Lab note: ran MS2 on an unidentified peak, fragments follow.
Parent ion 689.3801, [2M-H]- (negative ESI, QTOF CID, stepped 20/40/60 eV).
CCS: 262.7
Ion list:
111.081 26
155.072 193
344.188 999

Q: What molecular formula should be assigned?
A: C20H27NO4
Q: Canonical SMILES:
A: CC(C)CC(CC(=O)O)C(=O)N1CCOC2(CCc3ccccc32)C1
Q: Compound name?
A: 3-({2,3-dihydrospiro[indene-1,2'-morpholin]-4'-yl}carbonyl)-5-methylhexanoic acid
